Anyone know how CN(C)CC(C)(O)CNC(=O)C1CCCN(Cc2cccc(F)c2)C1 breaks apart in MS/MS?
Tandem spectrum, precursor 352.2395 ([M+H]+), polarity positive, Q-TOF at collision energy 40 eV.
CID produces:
#  ProductMz  norm. int.  label
1  86.0965  9  C5H12N+
2  98.0966  100  C6H12N+
3  109.0450  40  C7H6F+
4  115.1236  2  C6H15N2+
5  116.1074  4  C6H14NO+
6  152.0875  21  C9H11FN+
7  164.0884  2  C10H11FN+
8  192.1189  71  C12H15FN+
9  220.1139  71  C13H15FNO+
10  238.1237  8
11  289.1715  8  C17H22FN2O+
12  307.1835  4  C17H24FN2O2+
13  334.2312  3  C19H29FN3O+
